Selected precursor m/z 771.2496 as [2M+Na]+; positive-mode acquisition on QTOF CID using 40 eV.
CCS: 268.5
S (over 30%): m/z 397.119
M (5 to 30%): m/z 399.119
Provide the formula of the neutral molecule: C19H22N2O4S. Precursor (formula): C38H44N4NaO8S2+.
